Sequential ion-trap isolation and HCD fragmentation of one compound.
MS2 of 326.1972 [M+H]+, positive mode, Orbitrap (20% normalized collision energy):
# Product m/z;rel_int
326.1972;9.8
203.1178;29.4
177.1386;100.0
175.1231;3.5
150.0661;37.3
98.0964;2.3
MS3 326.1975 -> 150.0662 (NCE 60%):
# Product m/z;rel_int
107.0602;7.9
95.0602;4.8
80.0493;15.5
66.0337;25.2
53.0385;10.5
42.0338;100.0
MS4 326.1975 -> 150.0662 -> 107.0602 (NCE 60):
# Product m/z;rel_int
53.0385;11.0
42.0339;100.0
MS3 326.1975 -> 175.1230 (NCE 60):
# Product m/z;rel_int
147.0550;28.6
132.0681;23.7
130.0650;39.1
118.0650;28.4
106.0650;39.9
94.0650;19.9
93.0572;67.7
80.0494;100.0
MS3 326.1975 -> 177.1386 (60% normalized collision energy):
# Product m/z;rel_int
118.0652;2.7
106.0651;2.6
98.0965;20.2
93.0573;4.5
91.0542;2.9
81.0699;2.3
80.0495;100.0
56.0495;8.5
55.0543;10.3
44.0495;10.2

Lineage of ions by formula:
C18H24N5O+ -(C11H16N2)-> C7H8N3O+ -(CHNO)-> C6H7N2+
C18H24N5O+ -(C7H9N3O)-> C11H15N2+
C18H24N5O+ -(C7H7N3O)-> C11H17N2+
From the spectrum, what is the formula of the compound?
C18H23N5O
Tentative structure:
Cc1nccc(CNC(=O)N2CCCCCC2c2ccncc2)n1
Name:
N-[(2-methylpyrimidin-4-yl)methyl]-2-(pyridin-4-yl)azepane-1-carboxamide
